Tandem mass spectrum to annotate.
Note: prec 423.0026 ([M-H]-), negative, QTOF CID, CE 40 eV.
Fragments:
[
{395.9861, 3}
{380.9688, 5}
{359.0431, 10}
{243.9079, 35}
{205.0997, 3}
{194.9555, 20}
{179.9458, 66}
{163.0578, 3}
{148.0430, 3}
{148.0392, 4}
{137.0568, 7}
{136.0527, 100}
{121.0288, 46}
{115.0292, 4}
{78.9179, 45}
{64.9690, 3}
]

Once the [M-H]- adduct is accounted for, M = 423.0026 + 1.0073 = 424.0099 Da.
The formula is C17H17BrN2O4S (+1.5 ppm, RDBE 10).
So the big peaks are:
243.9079 C7H3BrNO2S-, loss of C10H13NO2
179.9458 C7H3BrN-, loss of C10H13NO4S
136.0527 C8H8O2-, loss of C9H8BrN2O2S
121.0288 C7H5O2-, loss of C10H11BrN2O2S
78.9179 Br-, loss of C17H16N2O4S; bromide
Putative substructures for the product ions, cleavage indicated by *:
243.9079 *S(=O)(=O)c1cccc(Br)c1C#N
179.9458 *c1cccc(Br)c1C#N
136.0527 *c1ccc(OC)c(OC)c1
Compound: 3-bromo-2-cyano-N-[2-(3,4-dimethoxyphenyl)ethyl]benzene-1-sulfonamide. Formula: C17H17BrN2O4S. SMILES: COc1ccc(CCNS(=O)(=O)c2cccc(Br)c2C#N)cc1OC.
